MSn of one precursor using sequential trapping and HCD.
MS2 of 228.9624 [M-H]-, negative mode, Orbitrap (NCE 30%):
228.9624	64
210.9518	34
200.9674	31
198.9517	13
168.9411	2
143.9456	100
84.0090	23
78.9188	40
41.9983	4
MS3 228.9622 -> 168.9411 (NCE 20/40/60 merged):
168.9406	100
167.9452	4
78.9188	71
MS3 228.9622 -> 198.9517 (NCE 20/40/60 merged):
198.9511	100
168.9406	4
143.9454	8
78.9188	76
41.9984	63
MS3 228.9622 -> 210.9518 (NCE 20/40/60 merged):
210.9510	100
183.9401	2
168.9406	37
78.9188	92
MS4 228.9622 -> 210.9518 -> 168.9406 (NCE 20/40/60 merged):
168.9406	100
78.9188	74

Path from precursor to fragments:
C7H6BrN2O2- -(C2H4O2)-> C5H2BrN2-
C7H6BrN2O2- -(CH2O)-> C6H4BrN2O-
C7H6BrN2O2- -(H2O)-> C7H4BrN2O- -(C2H2O)-> C5H2BrN2-
Which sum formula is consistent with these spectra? C7H7BrN2O2
Structural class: Carboxylic acids and derivatives
SMILES: O=C1NCC(O)n2cc(Br)cc21
Exam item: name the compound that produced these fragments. Mukanadin C
Organism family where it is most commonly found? Agelasidae
